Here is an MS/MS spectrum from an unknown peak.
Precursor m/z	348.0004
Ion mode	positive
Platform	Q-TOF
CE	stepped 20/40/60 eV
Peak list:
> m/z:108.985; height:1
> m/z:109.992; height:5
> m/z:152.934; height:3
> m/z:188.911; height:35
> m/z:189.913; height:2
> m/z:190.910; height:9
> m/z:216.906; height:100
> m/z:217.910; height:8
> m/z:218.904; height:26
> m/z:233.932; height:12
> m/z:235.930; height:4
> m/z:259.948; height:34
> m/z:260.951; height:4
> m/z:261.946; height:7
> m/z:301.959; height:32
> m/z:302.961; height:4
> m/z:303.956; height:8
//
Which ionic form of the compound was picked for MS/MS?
[M+H]+
What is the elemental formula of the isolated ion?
C13H16BrClNO3+
Top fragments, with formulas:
259.948 C9H8BrClNO+; 216.906 C7H3BrClO+; 188.911 C6H3BrCl+
Observed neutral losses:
C4H8O2 (C4H8O2) to 259.948
What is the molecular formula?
C13H15BrClNO3
Rings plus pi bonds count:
6
Structure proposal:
CCOC(=O)CC(C)NC(=O)c1cccc(Br)c1Cl
